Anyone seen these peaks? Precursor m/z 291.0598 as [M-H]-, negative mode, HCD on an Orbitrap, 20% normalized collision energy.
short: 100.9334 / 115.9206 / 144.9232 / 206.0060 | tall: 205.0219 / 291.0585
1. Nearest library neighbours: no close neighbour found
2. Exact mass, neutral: 292.0671
3. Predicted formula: C11H11F3N2O4
4. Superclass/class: Trifluoromethylbenzenes
5. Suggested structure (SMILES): O=[N+]([O-])c1ccc(NC(=O)C(C)(C)O)cc1C(F)(F)F
6. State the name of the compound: Hydroxyflutamide
